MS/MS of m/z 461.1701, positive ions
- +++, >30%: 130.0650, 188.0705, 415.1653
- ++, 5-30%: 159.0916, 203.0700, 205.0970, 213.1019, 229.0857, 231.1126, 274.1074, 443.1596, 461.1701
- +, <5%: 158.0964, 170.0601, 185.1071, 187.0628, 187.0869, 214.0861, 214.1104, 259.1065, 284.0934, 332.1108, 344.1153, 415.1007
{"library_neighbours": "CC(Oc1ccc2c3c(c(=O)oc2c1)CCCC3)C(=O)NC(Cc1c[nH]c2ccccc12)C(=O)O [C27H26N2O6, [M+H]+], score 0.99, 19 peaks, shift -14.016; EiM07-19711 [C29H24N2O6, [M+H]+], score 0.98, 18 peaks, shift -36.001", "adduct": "[M+H]+", "neutral_mass": "460.1634", "formula": "C26H24N2O6", "precursor_ion": "C26H25N2O6+", "fragments": "415.1653 C25H23N2O4+; 188.0705 C11H10NO2+; 130.0650 C9H8N+", "class": "Carboxylic acids and derivatives", "groups": "carboxylic acid, amide, benzene ring, indole", "smiles": "CC(Oc1ccc2c3c(c(=O)oc2c1)CCC3)C(=O)NC(Cc1c[nH]c2ccccc12)C(=O)O", "name": "EiM07-17155", "instrument": "Orbitrap ID-X", "collision_energy": "NCE 20%"}
